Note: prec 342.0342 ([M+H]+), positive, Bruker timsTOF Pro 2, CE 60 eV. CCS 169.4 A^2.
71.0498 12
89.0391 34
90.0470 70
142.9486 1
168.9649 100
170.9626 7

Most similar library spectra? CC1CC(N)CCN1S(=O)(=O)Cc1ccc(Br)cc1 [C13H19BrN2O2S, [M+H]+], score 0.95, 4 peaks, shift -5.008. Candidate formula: C14H16BrNO4. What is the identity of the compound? 2-{N-[(3-bromophenyl)methyl]-1-(oxolan-2-yl)formamido}acetic acid. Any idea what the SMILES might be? O=C(O)CN(Cc1cccc(Br)c1)C(=O)C1CCCO1.
